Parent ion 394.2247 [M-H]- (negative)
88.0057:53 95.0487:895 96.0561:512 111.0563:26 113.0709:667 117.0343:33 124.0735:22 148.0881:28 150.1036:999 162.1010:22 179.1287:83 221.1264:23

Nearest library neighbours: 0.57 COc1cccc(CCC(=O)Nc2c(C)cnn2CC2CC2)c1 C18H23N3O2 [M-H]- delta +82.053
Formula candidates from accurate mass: C22H29N5O2 (-0.4 ppm), C19H30FN5O3 (-3.3 ppm), C21H34ClN3O2 (-5.0 ppm), C17H35FN3O4P (-7.5 ppm); 37 CHNOPSFCl formulas within 10 ppm
MolecularFormula: C22H29N5O2
Q: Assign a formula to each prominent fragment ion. 179.1287 C9H15N4-, 150.1036 C8H12N3-, 113.0709 C5H9N2O-, 96.0561 C4H6N3-, 95.0487 C6H7O-
Tentative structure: O=C(NCCc1nnc2n1CCCCC2)C1CCCN1C(=O)Cc1ccccc1
Instrument: Bruker timsTOF Pro 2
CE: 60 eV
Collision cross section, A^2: 197.2
